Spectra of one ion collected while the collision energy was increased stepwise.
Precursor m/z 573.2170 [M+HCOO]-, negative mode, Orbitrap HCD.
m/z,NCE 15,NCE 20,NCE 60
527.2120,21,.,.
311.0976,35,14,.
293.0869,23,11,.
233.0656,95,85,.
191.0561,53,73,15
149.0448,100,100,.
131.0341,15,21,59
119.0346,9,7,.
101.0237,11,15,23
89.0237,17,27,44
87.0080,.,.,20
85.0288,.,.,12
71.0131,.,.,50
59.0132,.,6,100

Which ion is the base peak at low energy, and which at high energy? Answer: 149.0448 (C5H9O5-) and 59.0132 (C2H3O2-), respectively.
Empirical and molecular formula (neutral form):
C25H36O12
Identify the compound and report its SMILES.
C(#CC#CC=CCO)C=CCCC(CCO)OC1OC(CO)C(O)C(O)C1OC1OCC(O)C(O)C1O
Exam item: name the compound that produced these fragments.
Coreoside b
